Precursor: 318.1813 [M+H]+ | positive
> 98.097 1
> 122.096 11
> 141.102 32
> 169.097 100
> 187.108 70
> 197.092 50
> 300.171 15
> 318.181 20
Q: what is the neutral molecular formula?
C17H23N3O3
Write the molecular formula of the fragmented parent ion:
C17H24N3O3+
Formula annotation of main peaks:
300.171 C17H22N3O2+; 197.092 C9H13N2O3+; 169.097 C8H13N2O2+; 141.102 C7H13N2O+; 122.096 C8H12N+
What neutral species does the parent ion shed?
H2O (water) to 300.171
What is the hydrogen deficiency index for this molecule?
8
Which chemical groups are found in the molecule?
amide, imide, urea, benzene ring
Translate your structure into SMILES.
CCC1(CC)NC(=O)N(CC(=O)Nc2cc(C)cc(C)c2)C1=O
MS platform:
Orbitrap ID-X
Collision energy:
NCE 20%
